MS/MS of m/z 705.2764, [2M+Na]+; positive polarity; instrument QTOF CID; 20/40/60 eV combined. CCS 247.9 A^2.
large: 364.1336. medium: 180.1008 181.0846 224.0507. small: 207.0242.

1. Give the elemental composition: C17H21F2NO4
2. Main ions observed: 180.1008 C10H14NO2+
3. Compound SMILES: CC(NC(=O)CCC1CCCCO1)(C(=O)O)c1cc(F)ccc1F
